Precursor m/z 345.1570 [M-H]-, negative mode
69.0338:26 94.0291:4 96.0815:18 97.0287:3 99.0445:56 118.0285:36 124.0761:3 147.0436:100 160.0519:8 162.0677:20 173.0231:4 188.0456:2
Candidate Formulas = C17H22N4O4 (+0.5 ppm), C13H29F2N2O2PS (-3.7 ppm), C11H24F2N4O6 (-6.1 ppm), C17H23ClN6 (-8.7 ppm); 54 CHNOPSFCl formulas within 10 ppm
Formula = C17H22N4O4
Smiles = C1CCOCC12CN(C(=O)Nc1cc(-c3ccco3)nn1C)CCO2
Name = N-[3-(furan-2-yl)-1-methyl-1H-pyrazol-5-yl]-1,8-dioxa-4-azaspiro[5.5]undecane-4-carboxamide
Instrument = Bruker timsTOF Pro 2
Collision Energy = 60 eV
Ccs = 188.5
